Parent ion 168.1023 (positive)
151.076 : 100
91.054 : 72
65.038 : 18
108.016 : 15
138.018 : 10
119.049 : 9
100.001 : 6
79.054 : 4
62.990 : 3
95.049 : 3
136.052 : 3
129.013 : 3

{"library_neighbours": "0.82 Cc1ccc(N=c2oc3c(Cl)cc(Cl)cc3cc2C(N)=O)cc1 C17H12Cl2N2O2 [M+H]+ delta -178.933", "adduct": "[M+H]+", "candidate_formulas": "C9H13NO2 (+2.4 ppm), C6H14FNO3 (-4.5 ppm)", "formula": "C9H13NO2", "fragments": "151.076 C9H11O2+; 119.049 C8H7O+; 95.049 C6H7O+; 91.054 C7H7+; 79.054 C6H7+; 65.038 C5H5+", "diagnostic_ions": "91.054 = benzyl/tropylium", "class": "Methoxyphenols", "groups": "phenol; methoxy; primary amine; benzene ring", "smiles": "c1(CCN)ccc(O)c(OC)c1", "name": "4-(2-Aminoethyl)-2-methoxyphenol", "main_family": "Cactaceae", "instrument": "Orbitrap ID-X", "collision_energy": "merged NCE 15/20/60"}
